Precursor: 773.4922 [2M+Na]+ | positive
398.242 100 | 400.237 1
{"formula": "C21H33N3O3", "fragments": "398.242 C21H33N3NaO3+", "instrument": "Bruker timsTOF Pro 2", "collision_energy": "40 eV", "ccs": "284.3"}
